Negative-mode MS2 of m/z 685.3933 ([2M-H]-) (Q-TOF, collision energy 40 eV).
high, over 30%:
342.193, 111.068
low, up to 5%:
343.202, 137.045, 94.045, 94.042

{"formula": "C18H25N5O2", "precursor_ion": "C36H49N10O4-", "fragments": "342.193 C18H24N5O2-; 111.068 C4H7N4-; 94.042 C4H4N3-", "smiles": "CC(NC(=O)NCc1ccc(OC2CCCCC2)cc1)c1nc[nH]n1"}
